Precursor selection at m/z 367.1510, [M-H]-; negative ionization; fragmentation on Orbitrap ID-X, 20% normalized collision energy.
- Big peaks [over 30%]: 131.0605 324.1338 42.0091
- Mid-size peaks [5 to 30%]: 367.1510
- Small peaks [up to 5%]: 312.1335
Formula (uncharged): C18H20N6O3
Substructures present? amide; methoxy; benzene ring; pyridine
Any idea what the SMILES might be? COCCOc1cc(C(=O)NCc2nnnn2-c2ccc(C)cc2)ccn1
